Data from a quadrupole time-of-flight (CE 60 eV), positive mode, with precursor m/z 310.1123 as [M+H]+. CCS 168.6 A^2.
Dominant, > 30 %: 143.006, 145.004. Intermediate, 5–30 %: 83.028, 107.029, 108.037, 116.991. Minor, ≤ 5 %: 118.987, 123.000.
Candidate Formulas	C15H17ClFN3O (+2.0 ppm), C13H16FN5OS (-3.0 ppm), C9H20N5O3PS (+8.3 ppm); 40 CHNOPSFCl formulas within 10 ppm
Formula	C15H17ClFN3O
Fragments	143.006 C7H5ClF+, 108.037 C7H5F+, 107.029 C7H4F+
Rdbe	8
Smiles	Cc1noc(C2CCCN(Cc3c(F)cccc3Cl)C2)n1
Name	1-[(2-chloro-6-fluorophenyl)methyl]-3-(3-methyl-1,2,4-oxadiazol-5-yl)piperidine
